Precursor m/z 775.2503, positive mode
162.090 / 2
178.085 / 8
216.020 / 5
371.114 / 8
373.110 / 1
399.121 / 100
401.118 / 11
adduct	[2M+Na]+
neutral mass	376.1302
formula	C18H21ClN4O3
rdbe	10
smiles	Cc1c(C(=O)N2CCCC(CCC(=O)O)C2)nnn1-c1ccccc1Cl
instrument	Bruker timsTOF Pro 2
collision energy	60 eV
ccs	264.0
